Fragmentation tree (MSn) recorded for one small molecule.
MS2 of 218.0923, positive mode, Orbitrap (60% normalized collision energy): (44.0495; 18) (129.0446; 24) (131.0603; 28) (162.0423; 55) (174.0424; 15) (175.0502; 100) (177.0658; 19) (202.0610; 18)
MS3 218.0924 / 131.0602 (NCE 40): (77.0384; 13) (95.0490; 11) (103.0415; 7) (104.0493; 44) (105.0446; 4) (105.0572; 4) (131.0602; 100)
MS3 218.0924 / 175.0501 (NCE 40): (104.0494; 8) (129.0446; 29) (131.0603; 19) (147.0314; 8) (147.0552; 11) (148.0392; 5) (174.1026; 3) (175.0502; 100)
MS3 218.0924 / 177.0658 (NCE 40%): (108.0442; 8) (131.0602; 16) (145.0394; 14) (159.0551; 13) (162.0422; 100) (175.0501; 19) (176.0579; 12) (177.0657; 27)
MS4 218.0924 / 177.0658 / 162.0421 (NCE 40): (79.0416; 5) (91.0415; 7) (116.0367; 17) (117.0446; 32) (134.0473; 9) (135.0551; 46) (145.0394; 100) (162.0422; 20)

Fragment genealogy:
C11H12N3O2+, minus C3H5NO2 gives C8H7N2+
C11H12N3O2+, minus C2H5N gives C9H7N2O2+
C11H12N3O2+, minus C2H3N gives C9H9N2O2+, minus CH3 gives C8H6N2O2+
1. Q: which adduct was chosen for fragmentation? [M+H]+
2. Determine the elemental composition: C11H11N3O2
3. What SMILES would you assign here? CN(C)c1ncnc2cc(C(=O)O)ccc12
4. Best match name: 4-(dimethylamino)quinazoline-7-carboxylic acid
